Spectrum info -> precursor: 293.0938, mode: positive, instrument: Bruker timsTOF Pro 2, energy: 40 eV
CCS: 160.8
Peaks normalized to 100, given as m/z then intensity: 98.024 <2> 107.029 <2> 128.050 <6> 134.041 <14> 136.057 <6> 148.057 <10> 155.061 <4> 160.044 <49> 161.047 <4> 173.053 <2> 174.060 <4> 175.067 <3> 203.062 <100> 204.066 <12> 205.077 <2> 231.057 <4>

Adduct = [M+H]+
Candidate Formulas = C14H13FN2O4 (+2.0 ppm), C12H15F3N2OS (+2.8 ppm), C10H18ClN4O2P (+3.2 ppm), C14H16N2O3S (-5.6 ppm), C17H12N2O3 (+5.9 ppm); 47 CHNOPSFCl formulas within 10 ppm
Formula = C14H13FN2O4
Fragments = 231.057 C12H8FN2O2+, 203.062 C11H8FN2O+, 174.060 C10H7FN2+, 160.044 C9H5FN2+
Smiles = Cc1cc(=O)c(C(=O)OCCO)nn1-c1ccccc1F
